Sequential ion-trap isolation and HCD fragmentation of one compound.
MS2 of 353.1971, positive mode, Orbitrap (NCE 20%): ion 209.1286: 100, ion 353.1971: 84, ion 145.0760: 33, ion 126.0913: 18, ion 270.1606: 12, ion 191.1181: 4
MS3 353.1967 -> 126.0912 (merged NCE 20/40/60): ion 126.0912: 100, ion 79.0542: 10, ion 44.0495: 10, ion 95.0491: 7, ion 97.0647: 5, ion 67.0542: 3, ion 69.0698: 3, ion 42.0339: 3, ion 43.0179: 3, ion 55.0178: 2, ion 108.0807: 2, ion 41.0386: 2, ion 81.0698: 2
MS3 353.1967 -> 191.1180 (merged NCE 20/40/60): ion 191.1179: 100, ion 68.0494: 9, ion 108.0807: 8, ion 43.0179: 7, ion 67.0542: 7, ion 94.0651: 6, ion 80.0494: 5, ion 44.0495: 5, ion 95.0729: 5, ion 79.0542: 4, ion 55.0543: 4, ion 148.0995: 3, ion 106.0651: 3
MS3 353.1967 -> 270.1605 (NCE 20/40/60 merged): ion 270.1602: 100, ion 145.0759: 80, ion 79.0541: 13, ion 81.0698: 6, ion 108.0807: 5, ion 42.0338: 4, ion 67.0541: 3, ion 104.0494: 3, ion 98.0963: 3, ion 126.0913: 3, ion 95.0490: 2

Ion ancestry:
C20H25N4O2+ -(C13H13N3O)-> C7H12NO+
C20H25N4O2+ -(C9H10N2O)-> C11H15N2O+
C20H25N4O2+ -(C4H5NO)-> C16H20N3O+
adduct	[M+H]+
formula	C20H24N4O2
smiles	C1C(Cn2ccnc2-c2ccccc2)CC(NCc2cc(C)on2)C1O
